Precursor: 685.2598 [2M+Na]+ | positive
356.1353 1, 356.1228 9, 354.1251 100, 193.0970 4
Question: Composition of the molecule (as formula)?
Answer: C17H21N3O2S
Question: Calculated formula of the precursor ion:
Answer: C34H42N6NaO4S2+
Question: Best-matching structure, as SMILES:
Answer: O=C(CCN1CC(c2nc3ccccc3s2)C1)N1CCOCC1
Question: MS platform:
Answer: Bruker timsTOF Pro 2
Question: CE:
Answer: 20/40/60 eV combined
Question: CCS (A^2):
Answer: 242.2
